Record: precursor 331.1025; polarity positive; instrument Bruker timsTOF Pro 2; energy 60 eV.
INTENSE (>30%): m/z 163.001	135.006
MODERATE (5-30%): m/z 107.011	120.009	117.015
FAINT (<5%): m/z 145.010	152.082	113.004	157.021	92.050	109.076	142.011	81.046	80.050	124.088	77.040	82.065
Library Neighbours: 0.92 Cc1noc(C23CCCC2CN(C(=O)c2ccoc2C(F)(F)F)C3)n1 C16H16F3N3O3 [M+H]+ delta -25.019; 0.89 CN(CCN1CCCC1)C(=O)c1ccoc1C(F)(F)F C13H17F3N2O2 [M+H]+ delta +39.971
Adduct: [M+H]+
Neutral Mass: 330.0940
Formula: C13H13F3N4O3
Precursor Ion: C13H14F3N4O3+
Smiles: Nc1nnc(C2CCCN(C(=O)c3ccoc3C(F)(F)F)C2)o1
